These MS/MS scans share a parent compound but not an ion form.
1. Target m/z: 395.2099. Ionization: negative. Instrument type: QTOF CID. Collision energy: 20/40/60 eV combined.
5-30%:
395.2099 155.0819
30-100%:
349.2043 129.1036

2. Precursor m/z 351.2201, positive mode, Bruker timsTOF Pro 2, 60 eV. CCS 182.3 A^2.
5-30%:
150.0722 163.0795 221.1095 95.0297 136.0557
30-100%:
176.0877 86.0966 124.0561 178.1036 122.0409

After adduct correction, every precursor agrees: 350.2117 from 395.2099 as [M+HCOO]-, 350.2128 from 351.2201 as [M+H]+.
formula: C18H27FN4O2
fragments: from the [M+H]+ precursor, 178.1036 C11H13FN+, 176.0877 C11H11FN+, 124.0561 C7H7FN+, 122.0409 C7H5FN+, 86.0966 C5H12N+
smiles: CC(C)(C)C(NC(=O)NCC1CCN(c2ccc(F)cc2)C1)C(N)=O
